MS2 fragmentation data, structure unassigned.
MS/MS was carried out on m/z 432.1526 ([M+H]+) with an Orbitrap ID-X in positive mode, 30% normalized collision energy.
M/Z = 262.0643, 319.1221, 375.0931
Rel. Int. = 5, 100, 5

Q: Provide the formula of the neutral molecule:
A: C20H25N5O2S2
Q: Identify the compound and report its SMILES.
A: c1cc(N2CCCC(C(=O)NC3CC3)C2)nnc1SCC(=O)NCc1cccs1
Q: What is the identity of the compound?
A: N-CYCLOPROPYL-1-{6-[({[(THIOPHEN-2-YL)METHYL]CARBAMOYL}METHYL)SULFANYL]PYRIDAZIN-3-YL}PIPERIDINE-3-CARBOXAMIDE
